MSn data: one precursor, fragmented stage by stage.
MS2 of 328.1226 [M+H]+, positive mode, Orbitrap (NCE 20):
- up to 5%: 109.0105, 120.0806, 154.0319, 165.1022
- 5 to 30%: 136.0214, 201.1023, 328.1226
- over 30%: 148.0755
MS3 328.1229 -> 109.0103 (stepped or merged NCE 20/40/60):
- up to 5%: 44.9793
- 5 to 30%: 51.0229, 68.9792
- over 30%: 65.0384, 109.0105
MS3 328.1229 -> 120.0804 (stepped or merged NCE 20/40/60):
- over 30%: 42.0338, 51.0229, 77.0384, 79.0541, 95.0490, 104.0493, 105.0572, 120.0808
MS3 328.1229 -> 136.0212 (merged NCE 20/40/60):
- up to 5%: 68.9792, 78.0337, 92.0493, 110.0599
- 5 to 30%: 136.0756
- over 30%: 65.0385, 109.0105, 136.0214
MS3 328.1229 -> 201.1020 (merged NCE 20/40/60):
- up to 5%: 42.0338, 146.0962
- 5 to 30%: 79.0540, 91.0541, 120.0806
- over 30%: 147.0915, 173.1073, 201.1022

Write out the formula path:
C16H18N5OS+ -(C8H8N4OS)-> C8H10N+
FORMULA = C16H17N5OS
SMILES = CN(C)c1cccc(C(=O)NCc2cn(-c3ccsc3)nn2)c1
